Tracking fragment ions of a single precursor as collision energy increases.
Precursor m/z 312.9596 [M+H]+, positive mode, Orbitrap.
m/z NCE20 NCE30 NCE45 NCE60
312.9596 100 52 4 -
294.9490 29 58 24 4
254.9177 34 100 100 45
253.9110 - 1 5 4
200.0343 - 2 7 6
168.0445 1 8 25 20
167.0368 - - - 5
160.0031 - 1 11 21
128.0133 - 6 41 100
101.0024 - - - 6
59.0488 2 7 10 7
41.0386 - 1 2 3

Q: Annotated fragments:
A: 294.9490 C8H9ClIN2+; 254.9177 C5H5ClIN2+; 168.0445 C8H9ClN2+
Q: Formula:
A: C8H10ClIN2O
Q: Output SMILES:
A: CC(CO)Nc1cc(I)c(Cl)cn1
